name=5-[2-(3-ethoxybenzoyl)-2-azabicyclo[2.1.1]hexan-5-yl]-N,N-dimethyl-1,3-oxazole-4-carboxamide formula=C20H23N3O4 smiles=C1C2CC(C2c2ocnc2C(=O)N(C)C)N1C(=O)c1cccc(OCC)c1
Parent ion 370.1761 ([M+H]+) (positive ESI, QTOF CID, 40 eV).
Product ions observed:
77.0394/4 [C6H5+] 91.0548/4 [C7H7+] 93.0339/3 [C6H5O+] 121.0291/8 [C7H5O2+] 121.0654/27 [C8H9O+] 134.0245/6 [C7H4NO2+] 149.0605/100 [C9H9O2+] 165.1029/2 [C9H13N2O+] 179.0825/9 [C9H11N2O2+]
